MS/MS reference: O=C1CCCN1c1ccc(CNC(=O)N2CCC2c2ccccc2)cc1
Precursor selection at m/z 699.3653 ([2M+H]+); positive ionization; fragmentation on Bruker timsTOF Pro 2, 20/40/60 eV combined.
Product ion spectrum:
{350.186, 100}(C21H24N3O2+) {246.124, 17}(C13H16N3O2+) {217.097, 56}(C12H13N2O2+) {174.092, 36}(C11H12NO+) {162.091, 19}(C10H12NO+)
{117.071, 29}(C9H9+)
